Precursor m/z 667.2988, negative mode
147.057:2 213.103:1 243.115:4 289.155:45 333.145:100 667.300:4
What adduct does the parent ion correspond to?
[2M-H]-
Determine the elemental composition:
C17H22N2O5
Top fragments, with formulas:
333.145 C17H21N2O5-; 289.155 C16H21N2O3-; 243.115 C14H15N2O2-
Assigned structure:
CCOC1CC(NC(=O)c2ccnc(C(=O)O)c2)C12CCOCC2
MS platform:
Bruker timsTOF Pro 2
Collision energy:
stepped 20/40/60 eV
CCS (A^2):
257.5
